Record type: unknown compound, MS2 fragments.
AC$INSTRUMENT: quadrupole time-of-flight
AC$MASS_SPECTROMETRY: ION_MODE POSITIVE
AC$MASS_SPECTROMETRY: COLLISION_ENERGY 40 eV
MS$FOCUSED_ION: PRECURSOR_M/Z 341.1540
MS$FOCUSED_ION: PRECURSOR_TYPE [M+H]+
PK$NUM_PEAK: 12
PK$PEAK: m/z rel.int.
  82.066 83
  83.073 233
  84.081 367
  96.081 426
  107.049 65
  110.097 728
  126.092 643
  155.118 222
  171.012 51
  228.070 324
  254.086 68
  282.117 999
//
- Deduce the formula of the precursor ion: C16H25N2O4S+
- Calculated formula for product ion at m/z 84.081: C5H10N+
- Empirical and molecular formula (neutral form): C16H24N2O4S
- Calculate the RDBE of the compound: 6
- Does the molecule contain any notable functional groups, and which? amide; methoxy; tertiary amine; benzene ring; piperidine
- What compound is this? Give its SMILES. COc1cccc(S(=O)(=O)CCN2CCCC(NC(C)=O)C2)c1
